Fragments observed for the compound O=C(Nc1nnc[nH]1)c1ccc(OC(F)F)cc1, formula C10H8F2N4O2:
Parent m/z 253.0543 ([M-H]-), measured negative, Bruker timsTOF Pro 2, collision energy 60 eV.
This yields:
# m/z	relative abundance	Annotation
109.0157	100	C3HN4O-
144.0332	7
123.0255	7	C7H4FO-
143.0262	3
114.0348	2
Collision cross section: 149.7
